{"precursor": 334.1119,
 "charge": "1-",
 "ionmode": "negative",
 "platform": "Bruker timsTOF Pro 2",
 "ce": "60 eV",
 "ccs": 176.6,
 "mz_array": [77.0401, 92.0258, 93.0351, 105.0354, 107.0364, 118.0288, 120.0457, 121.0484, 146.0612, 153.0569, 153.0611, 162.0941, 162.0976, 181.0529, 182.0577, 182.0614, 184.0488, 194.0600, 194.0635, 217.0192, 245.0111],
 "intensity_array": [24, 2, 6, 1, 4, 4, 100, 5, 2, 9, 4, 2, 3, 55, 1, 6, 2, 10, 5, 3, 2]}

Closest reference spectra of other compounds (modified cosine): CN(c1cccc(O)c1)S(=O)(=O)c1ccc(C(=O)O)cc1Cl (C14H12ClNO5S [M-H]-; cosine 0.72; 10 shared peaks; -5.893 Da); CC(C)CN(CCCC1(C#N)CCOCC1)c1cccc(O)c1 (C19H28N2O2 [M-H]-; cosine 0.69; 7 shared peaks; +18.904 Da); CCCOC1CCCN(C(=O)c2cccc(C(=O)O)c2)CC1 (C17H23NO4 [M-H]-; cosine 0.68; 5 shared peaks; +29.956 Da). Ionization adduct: [M-H]-. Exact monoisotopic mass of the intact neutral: 335.1191. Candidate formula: C17H21NO4S. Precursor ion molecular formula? C17H20NO4S-. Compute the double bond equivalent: 8. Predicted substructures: phenol; methoxy; aniline nitrogen; sulfonamide; benzene ring. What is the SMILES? COc1ccccc1S(=O)(=O)N(CC(C)C)c1cccc(O)c1.
